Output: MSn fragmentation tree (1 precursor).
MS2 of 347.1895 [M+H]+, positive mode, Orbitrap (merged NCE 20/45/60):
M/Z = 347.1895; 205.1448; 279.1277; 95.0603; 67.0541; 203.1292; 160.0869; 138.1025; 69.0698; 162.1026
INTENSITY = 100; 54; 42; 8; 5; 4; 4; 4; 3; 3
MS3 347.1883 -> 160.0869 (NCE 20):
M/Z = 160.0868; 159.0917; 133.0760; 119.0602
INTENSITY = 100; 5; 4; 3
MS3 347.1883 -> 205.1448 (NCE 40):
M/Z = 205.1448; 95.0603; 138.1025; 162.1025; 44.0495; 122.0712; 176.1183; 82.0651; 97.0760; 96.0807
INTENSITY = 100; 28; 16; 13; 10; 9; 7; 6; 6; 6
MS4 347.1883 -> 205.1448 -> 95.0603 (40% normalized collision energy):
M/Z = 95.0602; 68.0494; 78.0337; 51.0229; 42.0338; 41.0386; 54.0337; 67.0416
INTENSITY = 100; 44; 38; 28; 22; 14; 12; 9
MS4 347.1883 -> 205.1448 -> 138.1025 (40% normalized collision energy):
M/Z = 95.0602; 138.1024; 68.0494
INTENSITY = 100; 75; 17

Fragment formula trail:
C18H27N4OS+ -(C9H17NOS)-> C9H10N3+
C18H27N4OS+ -(C7H10OS)-> C11H17N4+ -(C6H10N2)-> C5H7N2+
C18H27N4OS+ -(C7H10OS)-> C11H17N4+ -(C4H5N)-> C7H12N3+
{"formula": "C18H26N4OS", "smiles": "Cc1ccc(N2CC3CN(C(=O)CSC4CCCC4)CC3C2)nn1"}
